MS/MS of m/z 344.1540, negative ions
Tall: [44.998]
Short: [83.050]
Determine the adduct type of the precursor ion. [M+HCOO]-. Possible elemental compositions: C13H19F2N5O (+0.1 ppm), C15H25NO3S (+0.9 ppm), C8H25N7OS2 (-1.3 ppm), C12H26FNO4S (-2.9 ppm); 11 CHNOPSFCl formulas within 5 ppm. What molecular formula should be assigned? C15H25NO3S. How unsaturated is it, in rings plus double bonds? 4. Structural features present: amide, sulfone. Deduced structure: CCC(NC(=O)CC1C=CS(=O)(=O)C1)C1CCCCC1. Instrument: Orbitrap ID-X. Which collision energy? 60% (normalized).
